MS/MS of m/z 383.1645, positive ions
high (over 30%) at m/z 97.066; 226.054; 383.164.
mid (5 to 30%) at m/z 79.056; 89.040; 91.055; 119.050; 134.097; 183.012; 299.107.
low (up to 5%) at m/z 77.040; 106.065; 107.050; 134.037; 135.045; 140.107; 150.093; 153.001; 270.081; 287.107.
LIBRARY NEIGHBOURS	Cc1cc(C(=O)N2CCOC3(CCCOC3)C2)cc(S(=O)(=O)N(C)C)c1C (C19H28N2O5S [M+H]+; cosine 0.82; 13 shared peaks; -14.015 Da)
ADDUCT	[M+H]+
FORMULA	C18H26N2O5S
PRECURSOR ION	C18H27N2O5S+
FRAGMENTS	299.107 C13H19N2O4S+; 226.054 C10H12NO3S+; 183.012 C8H7O3S+; 134.097 C9H12N+; 119.050 C8H7O+; 97.066 C6H9O+; 91.055 C7H7+; 89.040 C7H5+
NAME	3-{1,8-dioxa-4-azaspiro[5.5]undecane-4-carbonyl}-N-ethyl-4-methylbenzene-1-sulfonamide
SMILES	CCNS(=O)(=O)c1ccc(C)c(C(=O)N2CCOC3(CCCOC3)C2)c1
INSTRUMENT	Bruker timsTOF Pro 2
COLLISION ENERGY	stepped 20/40/60 eV
CCS	188.1
